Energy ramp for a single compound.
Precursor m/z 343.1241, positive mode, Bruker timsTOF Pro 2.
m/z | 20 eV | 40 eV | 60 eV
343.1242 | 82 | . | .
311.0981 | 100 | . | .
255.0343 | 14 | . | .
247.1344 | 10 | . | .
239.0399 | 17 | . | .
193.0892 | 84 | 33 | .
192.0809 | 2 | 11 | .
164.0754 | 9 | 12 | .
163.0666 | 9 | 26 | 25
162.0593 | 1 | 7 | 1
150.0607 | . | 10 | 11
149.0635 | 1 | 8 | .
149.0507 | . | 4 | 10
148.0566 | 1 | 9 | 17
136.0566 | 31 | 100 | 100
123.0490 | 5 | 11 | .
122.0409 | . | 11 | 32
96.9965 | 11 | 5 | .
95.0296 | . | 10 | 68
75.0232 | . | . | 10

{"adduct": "[M+H]+", "fragments": "311.0981 C13H16FN4O2S+, 255.0343 C9H8FN4O2S+, 239.0399 C9H8FN4OS+, 123.0490 C4H11O2S+, 95.0296 C6H4F+", "formula": "C14H19FN4O3S", "name": "N-[1-(4-fluorophenyl)-5-methyl-1H-1,2,3-triazol-4-yl]-2-methoxybutane-1-sulfonamide", "smiles": "CCC(CS(=O)(=O)Nc1nnn(-c2ccc(F)cc2)c1C)OC"}
